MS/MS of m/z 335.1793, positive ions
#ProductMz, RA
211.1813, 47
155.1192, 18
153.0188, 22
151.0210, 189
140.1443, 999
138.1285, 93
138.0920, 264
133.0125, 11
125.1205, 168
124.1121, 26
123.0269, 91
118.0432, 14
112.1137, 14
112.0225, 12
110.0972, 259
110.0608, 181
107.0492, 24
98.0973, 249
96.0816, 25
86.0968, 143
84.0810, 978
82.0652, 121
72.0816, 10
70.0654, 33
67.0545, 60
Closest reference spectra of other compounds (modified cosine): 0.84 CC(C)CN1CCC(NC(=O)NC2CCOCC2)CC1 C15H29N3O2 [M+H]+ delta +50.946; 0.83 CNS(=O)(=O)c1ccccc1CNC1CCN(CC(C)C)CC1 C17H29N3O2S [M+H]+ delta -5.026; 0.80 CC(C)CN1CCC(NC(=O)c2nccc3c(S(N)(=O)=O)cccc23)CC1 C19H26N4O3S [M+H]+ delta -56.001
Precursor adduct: [M+H]+
Predicted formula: C18H26N2O2S
What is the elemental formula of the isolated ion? C18H27N2O2S+
Fragment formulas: 140.1443 C9H18N+, 138.0920 C8H12NO+, 110.0972 C7H12N+, 98.0973 C6H12N+, 84.0810 C5H10N+
Groups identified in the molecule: amide, tertiary amine, thioether, benzene ring, piperidine
Structure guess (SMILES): CC(C)CN1CCC(NC(=O)C2CSc3ccccc3O2)CC1
Name: N-[1-(2-methylpropyl)piperidin-4-yl]-2,3-dihydro-1,4-benzoxathiine-2-carboxamide
Instrument: Bruker timsTOF Pro 2
Collision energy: 60 eV
CCS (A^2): 177.4
